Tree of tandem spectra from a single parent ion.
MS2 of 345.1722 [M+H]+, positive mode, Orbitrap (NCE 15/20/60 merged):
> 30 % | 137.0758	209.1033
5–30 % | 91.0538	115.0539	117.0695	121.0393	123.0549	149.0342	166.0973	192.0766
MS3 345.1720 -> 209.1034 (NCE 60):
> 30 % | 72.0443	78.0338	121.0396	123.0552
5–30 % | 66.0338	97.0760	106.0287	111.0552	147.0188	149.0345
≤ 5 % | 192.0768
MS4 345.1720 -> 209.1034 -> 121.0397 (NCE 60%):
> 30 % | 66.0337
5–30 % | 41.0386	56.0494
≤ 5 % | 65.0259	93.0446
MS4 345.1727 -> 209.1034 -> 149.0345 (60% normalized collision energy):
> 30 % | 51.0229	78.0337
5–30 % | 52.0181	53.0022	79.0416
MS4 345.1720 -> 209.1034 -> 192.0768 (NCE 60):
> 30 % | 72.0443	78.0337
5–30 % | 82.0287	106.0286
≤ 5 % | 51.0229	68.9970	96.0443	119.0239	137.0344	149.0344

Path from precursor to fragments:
C18H22FN4O2+ -(C9H9F)-> C9H13N4O2+ -(C3H8N2O)-> C6H5N2O+
C18H22FN4O2+ -(C9H9F)-> C9H13N4O2+ -(C2H8N2)-> C7H5N2O2+
C18H22FN4O2+ -(C9H9F)-> C9H13N4O2+ -(H3N)-> C9H10N3O2+
1. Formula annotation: C18H21FN4O2
2. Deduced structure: Cc1cc(F)ccc1C(C)NC(=O)Nc1ccc(C(=O)N(C)C)cn1
